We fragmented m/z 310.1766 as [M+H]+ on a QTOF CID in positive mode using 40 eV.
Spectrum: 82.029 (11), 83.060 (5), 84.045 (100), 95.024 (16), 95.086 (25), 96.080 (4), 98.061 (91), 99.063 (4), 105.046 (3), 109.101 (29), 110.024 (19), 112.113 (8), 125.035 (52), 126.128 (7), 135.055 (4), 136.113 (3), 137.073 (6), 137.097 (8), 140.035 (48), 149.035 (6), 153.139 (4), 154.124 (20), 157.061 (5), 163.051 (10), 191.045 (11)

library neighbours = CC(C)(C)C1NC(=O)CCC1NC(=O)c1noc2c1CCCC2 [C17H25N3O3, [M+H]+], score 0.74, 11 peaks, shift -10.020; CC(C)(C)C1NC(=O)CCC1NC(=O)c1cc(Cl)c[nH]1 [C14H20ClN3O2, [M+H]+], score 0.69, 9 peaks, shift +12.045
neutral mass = 309.1689
candidate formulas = C15H23N3O4 (+1.5 ppm), C18H22F3N (-3.6 ppm), C13H28NO5P (-3.8 ppm), C13H22F3N3O2 (+9.4 ppm); 20 CHNOPSFCl formulas within 10 ppm
formula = C15H23N3O4
smiles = COCc1nocc1C(=O)NC1CCC(=O)NC1C(C)(C)C
